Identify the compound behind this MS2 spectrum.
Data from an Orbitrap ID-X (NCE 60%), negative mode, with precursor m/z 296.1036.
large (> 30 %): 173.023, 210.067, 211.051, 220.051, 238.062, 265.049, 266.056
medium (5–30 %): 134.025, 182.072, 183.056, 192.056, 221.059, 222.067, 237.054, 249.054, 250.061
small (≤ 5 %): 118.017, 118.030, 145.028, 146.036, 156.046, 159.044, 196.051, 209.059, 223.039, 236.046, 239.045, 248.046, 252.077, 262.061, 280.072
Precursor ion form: [M-H]-
Molecular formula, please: C16H15N3O3
Structure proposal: COc1cc2ncnc(Nc3ccc(O)cc3)c2cc1OC
Q: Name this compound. JANEX-1
